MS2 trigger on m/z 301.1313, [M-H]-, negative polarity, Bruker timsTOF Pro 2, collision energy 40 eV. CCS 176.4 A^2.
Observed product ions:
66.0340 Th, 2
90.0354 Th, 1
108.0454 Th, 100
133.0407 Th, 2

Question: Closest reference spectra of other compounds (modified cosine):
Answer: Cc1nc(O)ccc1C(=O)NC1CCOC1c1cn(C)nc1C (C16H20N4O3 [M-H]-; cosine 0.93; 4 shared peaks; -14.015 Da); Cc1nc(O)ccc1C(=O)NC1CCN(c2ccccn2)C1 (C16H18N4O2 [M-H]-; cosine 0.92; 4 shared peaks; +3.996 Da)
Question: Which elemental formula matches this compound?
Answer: C15H18N4O3
Question: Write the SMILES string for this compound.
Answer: Cc1nc(O)ccc1C(=O)NC1CCOC1c1cnn(C)c1
